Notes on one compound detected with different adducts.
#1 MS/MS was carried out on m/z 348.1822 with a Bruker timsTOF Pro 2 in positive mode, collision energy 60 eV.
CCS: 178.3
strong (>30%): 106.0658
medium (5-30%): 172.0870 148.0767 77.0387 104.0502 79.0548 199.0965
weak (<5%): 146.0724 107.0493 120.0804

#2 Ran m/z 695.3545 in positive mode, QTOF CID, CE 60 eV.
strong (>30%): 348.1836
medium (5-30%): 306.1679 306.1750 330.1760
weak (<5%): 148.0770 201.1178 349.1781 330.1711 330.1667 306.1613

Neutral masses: 347.1749 from 348.1822 as [M+H]+, 347.1736 from 695.3545 as [2M+H]+.
Q: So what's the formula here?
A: C20H21N5O
Q: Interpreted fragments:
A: from the [M+H]+ precursor, 172.0870 C10H10N3+, 148.0767 C9H10NO+, 106.0658 C7H8N+, 104.0502 C7H6N+, 77.0387 C6H5+
Q: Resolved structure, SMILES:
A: CC(=O)Nc1cccc(CN2CCn3c(nnc3-c3ccccc3)C2)c1
